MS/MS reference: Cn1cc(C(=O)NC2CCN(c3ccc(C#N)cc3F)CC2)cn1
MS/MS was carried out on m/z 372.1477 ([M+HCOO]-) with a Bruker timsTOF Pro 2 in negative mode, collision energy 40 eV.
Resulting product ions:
strong (>30%): 81.0449 178.0973 326.1427
medium (5-30%): 100.0179 135.0365 198.1045 223.0726 224.0781 244.0916 252.0873
weak (<5%): 96.0478 131.0467 141.0433 150.0669 223.0586 306.1377
Collision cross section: 201.7
